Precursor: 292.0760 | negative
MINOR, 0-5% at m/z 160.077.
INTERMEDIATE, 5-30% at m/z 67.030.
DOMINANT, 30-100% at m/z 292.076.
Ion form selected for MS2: [M-H]-. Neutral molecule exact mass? 293.0834. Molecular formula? C13H15N3O3S. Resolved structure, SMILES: c1(OC)cccc2c1CCC2NS(=O)(=O)c1cn[nH]c1. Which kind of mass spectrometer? Orbitrap ID-X. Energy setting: 20% (normalized).
